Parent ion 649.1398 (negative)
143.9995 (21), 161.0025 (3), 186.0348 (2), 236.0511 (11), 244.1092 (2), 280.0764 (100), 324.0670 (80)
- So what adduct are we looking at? [2M-H]-
- Monoisotopic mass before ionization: 325.0732
- Formula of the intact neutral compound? C13H15N3O5S
- Exercise: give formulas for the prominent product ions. 280.0764 C12H14N3O3S-
- Groups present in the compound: carboxylic acid; alcohol; aniline nitrogen; sulfonamide; benzene ring; pyrazole
- Output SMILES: Cc1[nH]ncc1S(=O)(=O)N(CCO)c1ccccc1C(=O)O
- Instrument: Bruker timsTOF Pro 2
- Energy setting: 40 eV
- CCS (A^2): 232.2
